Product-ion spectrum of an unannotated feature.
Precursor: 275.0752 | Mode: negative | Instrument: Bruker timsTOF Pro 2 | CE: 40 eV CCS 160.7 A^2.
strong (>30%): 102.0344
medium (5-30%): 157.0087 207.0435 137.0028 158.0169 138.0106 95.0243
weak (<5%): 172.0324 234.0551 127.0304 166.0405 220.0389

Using [M-H]-, the arithmetic 275.0752 + 1.0073 gives 276.0825 Da for M.
32 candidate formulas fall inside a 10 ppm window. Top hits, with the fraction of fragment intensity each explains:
C7H18ClFN4O2S +0.6 ppm, 60%
C13H10F2N4O +0.8 ppm, 93%
C6H18FN4O3PS +1.3 ppm, 82%
C10H11F3N4O2 -3.4 ppm, 80%
C8H13FN6O2S +7.3 ppm, 63%
Final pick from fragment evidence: C13H10F2N4O, at +0.8 ppm, RDBE 10.
The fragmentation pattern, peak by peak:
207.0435 C12H5N3O-, loss of CH4F2N
172.0324 C6H4F2N3O-, loss of C7H5N
158.0169 C5H2F2N3O-, loss of C8H7N
138.0106 C5HFN3O-, loss of C8H8FN
127.0304 C8H3N2-, loss of C5H6F2N2O
102.0344 C7H4N-, loss of C6H5F2N3O
Q: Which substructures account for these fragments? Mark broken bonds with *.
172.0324 *C(=O)Nc1cnn(C)c1C(F)F
158.0169 *C(=O)Nc1cnn(*)c1C(F)F
102.0344 *c1ccc(C#N)cc1
The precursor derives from 4-cyano-N-[5-(difluoromethyl)-1-methyl-1H-pyrazol-4-yl]benzamide (C13H10F2N4O), SMILES Cn1ncc(NC(=O)c2ccc(C#N)cc2)c1C(F)F.
